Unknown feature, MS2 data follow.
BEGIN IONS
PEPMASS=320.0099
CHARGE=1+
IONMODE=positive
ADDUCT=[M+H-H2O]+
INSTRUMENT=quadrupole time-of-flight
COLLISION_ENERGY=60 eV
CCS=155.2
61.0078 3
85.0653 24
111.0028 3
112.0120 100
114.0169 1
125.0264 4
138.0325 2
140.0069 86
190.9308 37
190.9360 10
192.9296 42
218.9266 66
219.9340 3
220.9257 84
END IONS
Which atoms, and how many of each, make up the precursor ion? C12H13BrF2NO2+
Label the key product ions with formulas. 218.9266 C7H2BrF2O+; 140.0069 C7H2F2O+; 112.0120 C6H2F2+
What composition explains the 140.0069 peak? C7H2F2O+
Molecular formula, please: C12H14BrF2NO3
Give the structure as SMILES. c1(F)cc(Br)cc(F)c1C(=O)NCC(C)(O)COC
